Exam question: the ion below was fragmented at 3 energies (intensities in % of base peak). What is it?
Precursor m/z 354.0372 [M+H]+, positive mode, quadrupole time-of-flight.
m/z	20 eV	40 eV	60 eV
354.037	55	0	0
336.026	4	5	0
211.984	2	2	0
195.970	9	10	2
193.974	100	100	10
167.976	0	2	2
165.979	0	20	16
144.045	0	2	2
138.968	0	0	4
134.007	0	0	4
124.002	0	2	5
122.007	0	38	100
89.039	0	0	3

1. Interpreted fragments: 193.974 C8H4NOS2+; 165.979 C7H4NS2+
2. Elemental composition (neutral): C17H11N3O2S2
3. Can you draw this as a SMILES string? O=C(Nc1cccc(-c2ncco2)c1)c1csc(-c2cccs2)n1
